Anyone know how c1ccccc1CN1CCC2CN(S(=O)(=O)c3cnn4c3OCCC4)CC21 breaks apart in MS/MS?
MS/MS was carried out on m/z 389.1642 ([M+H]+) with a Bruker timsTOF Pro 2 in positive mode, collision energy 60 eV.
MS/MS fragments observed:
m/z 82.066 / 20 <C5H8N+>; 91.055 / 999 <C7H7+>; 139.051 / 47; 158.098 / 38 <C11H12N+>; 158.987 / 81 <C4H3N2O3S+>; 172.113 / 34 <C12H14N+>; 187.018 / 83
CCS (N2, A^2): 187.3
